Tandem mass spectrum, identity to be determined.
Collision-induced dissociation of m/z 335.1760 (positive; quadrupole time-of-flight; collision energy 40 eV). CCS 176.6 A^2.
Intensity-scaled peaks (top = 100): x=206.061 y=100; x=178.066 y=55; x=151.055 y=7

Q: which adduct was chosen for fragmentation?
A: [M+H]+
Q: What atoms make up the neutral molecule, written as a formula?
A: C21H22N2O2
Q: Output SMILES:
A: CCOC1CCN(C(=O)c2ccccc2-c2ccccc2C#N)CC1
